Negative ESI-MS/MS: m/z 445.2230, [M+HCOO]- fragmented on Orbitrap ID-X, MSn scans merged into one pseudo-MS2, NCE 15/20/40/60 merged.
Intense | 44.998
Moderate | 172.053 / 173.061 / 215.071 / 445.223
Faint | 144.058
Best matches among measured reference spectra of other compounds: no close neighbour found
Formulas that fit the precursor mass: C24H32O5 (-0.4 ppm), C15H26F2N10O (-2.8 ppm), C14H34Cl2N8O (+3.8 ppm), C13H34ClN8O2P (+4.3 ppm); 32 CHNOPSFCl formulas within 5 ppm
Top-ranked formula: C24H32O5
Is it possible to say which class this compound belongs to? Lipids and lipid-like molecules > Steroids and steroid derivatives
Classify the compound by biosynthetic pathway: Terpenoids; Steroids
Proposed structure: CC12CCC(O)CC1CCC1C2CCC2(C)C(c3ccc(=O)oc3)C(O)C3OC132
Name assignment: Desacetylcinobufagin
